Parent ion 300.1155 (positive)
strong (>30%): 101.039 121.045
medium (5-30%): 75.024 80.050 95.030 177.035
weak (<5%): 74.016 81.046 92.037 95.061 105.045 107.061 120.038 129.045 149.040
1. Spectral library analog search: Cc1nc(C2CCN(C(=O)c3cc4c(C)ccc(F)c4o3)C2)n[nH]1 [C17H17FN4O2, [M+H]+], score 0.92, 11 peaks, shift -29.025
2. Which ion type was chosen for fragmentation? [M+H]+
3. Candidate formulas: C8H16ClF2N7O (+3.1 ppm), C10H22ClN3O3S (+4.0 ppm), C16H14FN3O2 (+4.1 ppm), C11H20F2NO4P (-5.3 ppm), C12H23Cl2NO3 (+9.1 ppm); 33 CHNOPSFCl formulas within 10 ppm
4. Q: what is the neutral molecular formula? C16H14FN3O2
5. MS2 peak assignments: 177.035 C10H6FO2+, 121.045 C8H6F+, 101.039 C8H5+
6. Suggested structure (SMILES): Cc1ccc(F)c2oc(C(=O)N3CCc4cn[nH]c4C3)cc12
7. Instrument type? Bruker timsTOF Pro 2
8. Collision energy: 60 eV
9. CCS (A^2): 170.4
